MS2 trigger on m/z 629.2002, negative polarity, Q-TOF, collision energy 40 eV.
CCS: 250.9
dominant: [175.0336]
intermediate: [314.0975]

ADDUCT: [2M-H]-
FORMULA: C16H17N3O2S
SMILES: O=C(Nc1cc(-c2ccccc2)ns1)NC1C=CC(CO)C1
